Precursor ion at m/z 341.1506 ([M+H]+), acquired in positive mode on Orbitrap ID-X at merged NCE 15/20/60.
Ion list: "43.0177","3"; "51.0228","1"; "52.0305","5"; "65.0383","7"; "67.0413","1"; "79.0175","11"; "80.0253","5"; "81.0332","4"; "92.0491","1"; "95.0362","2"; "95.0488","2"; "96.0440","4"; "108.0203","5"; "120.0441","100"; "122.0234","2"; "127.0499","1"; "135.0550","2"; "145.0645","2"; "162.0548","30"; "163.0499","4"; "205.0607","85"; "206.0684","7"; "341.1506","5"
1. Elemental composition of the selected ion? C19H21N2O4+
2. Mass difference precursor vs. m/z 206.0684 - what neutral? C9H11O
3. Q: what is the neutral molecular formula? C19H20N2O4
4. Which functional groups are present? amide, benzene ring, furan
5. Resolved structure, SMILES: CCCc1ccc(OCc2ccc(C(=O)Nc3cc(C)on3)o2)cc1
